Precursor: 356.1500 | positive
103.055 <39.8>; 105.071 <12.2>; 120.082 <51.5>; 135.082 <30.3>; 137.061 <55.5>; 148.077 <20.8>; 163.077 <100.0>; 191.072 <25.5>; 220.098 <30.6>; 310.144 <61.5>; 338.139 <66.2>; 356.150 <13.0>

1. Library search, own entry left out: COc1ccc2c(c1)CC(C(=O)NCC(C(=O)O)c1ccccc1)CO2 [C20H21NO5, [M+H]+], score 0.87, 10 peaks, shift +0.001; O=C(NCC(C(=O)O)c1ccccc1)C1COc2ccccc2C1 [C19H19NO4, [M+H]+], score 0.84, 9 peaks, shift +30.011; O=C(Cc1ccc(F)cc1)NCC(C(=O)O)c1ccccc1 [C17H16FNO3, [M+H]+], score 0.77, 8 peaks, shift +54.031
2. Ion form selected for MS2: [M+H]+
3. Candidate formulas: C16H17F4N5 (+2.0 ppm), C20H21NO5 (+2.1 ppm), C10H19F2N7O5 (+3.2 ppm), C12H23ClF5N3O (-6.4 ppm), C9H22F4N5O3P (+8.7 ppm); 62 CHNOPSFCl formulas within 10 ppm
4. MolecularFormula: C20H21NO5
5. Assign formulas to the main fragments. 338.139 C20H20NO4+; 310.144 C19H20NO3+; 163.077 C10H11O2+; 137.061 C8H9O2+; 120.082 C8H10N+
6. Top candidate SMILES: COc1ccc2c(c1)OCC(C(=O)NCC(C(=O)O)c1ccccc1)C2
7. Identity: 3-[(7-methoxy-3,4-dihydro-2H-1-benzopyran-3-yl)formamido]-2-phenylpropanoic acid
8. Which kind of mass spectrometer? Bruker timsTOF Pro 2
9. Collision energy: 20/40/60 eV combined
10. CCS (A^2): 177.7
